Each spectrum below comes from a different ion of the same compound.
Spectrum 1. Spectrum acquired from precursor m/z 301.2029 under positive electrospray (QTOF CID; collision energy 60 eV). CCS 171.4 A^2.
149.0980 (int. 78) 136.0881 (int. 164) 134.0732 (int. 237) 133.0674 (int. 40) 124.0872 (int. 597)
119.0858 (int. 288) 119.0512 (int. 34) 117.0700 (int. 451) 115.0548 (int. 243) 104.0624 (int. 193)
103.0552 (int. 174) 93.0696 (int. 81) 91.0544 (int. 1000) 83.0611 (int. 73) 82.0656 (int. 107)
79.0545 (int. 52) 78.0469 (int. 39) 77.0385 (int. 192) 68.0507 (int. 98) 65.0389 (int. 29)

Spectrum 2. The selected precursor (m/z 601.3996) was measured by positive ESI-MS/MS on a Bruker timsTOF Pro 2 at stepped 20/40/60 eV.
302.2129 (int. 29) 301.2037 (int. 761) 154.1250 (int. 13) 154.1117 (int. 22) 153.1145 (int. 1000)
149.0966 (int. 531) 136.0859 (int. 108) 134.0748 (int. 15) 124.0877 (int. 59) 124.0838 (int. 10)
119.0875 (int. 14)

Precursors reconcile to 300.1956 from 301.2029 as [M+H]+, 300.1962 from 601.3996 as [2M+H]+.
1. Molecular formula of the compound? C17H24N4O
2. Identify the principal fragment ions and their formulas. from the [M+H]+ precursor, 124.0872 C6H10N3+; 119.0858 C9H11+; 117.0700 C9H9+; 115.0548 C9H7+; 91.0544 C7H7+
3. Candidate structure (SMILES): c1(C)ccc(OC)c(C(C)NCc2nnc(C3CC3)n2C)c1
